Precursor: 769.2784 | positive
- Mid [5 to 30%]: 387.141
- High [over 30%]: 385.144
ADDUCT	[2M+H]+
FORMULA	C20H21ClN4O2
INSTRUMENT	Bruker timsTOF Pro 2
COLLISION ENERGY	20 eV
CCS	266.9
